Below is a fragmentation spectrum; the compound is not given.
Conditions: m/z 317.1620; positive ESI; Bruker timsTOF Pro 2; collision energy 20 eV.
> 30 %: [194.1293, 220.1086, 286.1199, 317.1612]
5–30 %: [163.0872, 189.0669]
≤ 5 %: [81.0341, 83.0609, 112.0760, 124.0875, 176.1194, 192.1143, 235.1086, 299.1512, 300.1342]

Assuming [M+H]+, what neutral mass results? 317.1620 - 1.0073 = 316.1547 Da.
The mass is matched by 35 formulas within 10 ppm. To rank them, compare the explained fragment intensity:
C16H20N4O3 +3.7 ppm, 100%
C11H21ClN8O +6.4 ppm, 100%
C9H17FN10O2 +8.6 ppm, 100%
Coverage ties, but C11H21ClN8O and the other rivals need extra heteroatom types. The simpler C16H20N4O3 is right (+3.7 ppm; RDBE 9).
Assign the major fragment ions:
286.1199 C15H16N3O3+, loss of methylamine (CH5N)
235.1086 C12H15N2O3+, loss of C4H6N2
220.1086 C11H14N3O2+, loss of C5H7NO
194.1293 C10H16N3O+, loss of C6H5NO2
192.1143 C10H14N3O+, loss of C6H7NO2
189.0669 C10H9N2O2+, loss of C6H12N2O
163.0872 C9H11N2O+, loss of C7H10N2O2
83.0609 C4H7N2+, loss of C12H14N2O3
Here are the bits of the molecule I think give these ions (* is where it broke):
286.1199 *C(=O)CCC(C(=O)NCc1ccoc1)C(*)c1nccn1C
235.1086 *C1C(C(=O)NCc2ccoc2)CCC(=O)N1C
220.1086 *C(=O)C1CCC(=O)N(C)C1c1nccn1C
194.1293 *C1CCC(=O)N(C)C1c1nccn1C
It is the C16H20N4O3 compound drawn as CN1C(=O)CCC(C(=O)NCc2ccoc2)C1c1nccn1C.
